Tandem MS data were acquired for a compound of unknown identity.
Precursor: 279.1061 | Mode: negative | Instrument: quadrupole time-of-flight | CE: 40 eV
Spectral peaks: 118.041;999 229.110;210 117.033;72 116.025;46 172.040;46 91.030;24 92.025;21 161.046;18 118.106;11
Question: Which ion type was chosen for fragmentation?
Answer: [M-H]-
Question: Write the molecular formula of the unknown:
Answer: C13H14F2N4O
Question: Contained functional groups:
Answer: amide; pyrimidine
Question: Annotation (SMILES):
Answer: [nH]1ccc2c(C(=O)NCC3C(C)(C)C3(F)F)ncnc12
